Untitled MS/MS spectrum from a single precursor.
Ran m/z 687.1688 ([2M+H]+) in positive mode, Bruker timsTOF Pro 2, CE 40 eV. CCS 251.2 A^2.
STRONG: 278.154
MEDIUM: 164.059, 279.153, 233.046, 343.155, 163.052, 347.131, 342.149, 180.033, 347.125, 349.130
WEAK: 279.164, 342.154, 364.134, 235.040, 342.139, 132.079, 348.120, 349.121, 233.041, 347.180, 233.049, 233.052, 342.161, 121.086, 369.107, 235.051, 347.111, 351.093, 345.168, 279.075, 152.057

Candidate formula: C16H13N3O6
Canonical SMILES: COc1ccc([N+](=O)[O-])c(C(=O)Nc2ccc3c(c2)oc(=O)n3C)c1
